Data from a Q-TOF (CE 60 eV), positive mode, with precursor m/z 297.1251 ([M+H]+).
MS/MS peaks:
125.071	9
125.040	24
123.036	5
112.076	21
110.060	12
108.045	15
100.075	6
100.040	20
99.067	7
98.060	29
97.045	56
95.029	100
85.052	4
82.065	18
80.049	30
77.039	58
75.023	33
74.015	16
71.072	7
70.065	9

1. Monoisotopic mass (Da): 296.1172
2. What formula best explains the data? C14H17FN2O4
3. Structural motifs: amide, alcohol, benzene ring, piperidine, aryl fluoride
4. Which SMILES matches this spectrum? NC(=O)C1(O)CCN(C(=O)COc2ccccc2F)CC1
